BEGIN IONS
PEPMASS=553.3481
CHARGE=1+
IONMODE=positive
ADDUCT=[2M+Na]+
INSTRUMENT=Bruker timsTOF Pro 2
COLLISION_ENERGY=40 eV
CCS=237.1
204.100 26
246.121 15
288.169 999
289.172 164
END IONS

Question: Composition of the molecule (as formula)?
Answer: C14H23N3O2
Question: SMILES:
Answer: CC(C)c1noc(CCC(=O)N2CCC(C)(C)C2)n1
